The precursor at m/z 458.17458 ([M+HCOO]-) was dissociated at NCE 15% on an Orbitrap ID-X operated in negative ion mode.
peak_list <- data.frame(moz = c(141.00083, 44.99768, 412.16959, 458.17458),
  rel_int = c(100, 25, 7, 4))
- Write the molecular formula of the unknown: C22H27N3O3S
- Assigned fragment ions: 412.16959 C22H26N3O3S-
- Output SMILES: O=C(Nc1ccc2c(c1)CCCN2S(=O)(=O)c1ccccc1)NC1CCCCC1
